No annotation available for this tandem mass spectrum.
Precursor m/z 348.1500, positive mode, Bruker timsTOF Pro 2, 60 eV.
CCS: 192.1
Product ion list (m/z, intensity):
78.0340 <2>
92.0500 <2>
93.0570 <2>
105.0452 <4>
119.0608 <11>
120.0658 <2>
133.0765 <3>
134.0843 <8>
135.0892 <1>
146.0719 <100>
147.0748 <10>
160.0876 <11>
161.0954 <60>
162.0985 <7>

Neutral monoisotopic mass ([M+H]+): 348.1500 - 1.0073 = 347.1427 Da
Formula: C16H21N5O2S, +3.2 ppm, RDBE 9 (one of 63 candidates at 10 ppm).
What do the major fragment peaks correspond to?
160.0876 C9H10N3+, loss of C7H12N2O2S
146.0719 C8H8N3+, loss of C8H14N2O2S
133.0765 C8H9N2+, loss of C8H13N3O2S
105.0452 C6H5N2+, loss of C10H17N3O2S
Observed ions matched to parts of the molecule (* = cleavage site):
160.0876 *Nc1ccc2c(c1)nc(C)n2C
All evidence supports C16H21N5O2S with the connectivity Cc1nc2cc(NS(=O)(=O)c3cn(CC(C)C)cn3)ccc2n1C.
